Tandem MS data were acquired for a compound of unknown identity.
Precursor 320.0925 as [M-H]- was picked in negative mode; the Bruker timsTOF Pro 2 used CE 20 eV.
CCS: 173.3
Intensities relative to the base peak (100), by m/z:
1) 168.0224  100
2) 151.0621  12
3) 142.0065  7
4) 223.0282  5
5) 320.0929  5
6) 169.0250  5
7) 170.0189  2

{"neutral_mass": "321.0993", "precursor_ion": "C14H15ClN5O2-", "fragments": "168.0224 C8H7ClNO-; 151.0621 C6H7N4O-; 142.0065 C6H5ClNO-", "formula": "C14H16ClN5O2", "rdbe": "9", "groups": "amide, benzene ring, aryl chloride", "smiles": "CC(C)c1nnnn1CC(=O)N1CCOc2c(Cl)cccc21"}
